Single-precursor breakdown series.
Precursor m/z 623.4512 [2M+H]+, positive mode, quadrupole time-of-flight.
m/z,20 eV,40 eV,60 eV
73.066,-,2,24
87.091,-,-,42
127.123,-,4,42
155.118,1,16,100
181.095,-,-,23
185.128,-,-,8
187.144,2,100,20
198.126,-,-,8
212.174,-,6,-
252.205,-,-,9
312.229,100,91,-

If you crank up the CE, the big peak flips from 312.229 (C16H30N3O3+) to 155.118 (C8H15N2O+).
Top-ranked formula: C16H29N3O3
Candidate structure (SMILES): COC(C)(C)C(=O)N1CCN(C(=O)NC2CCCCC2)CC1
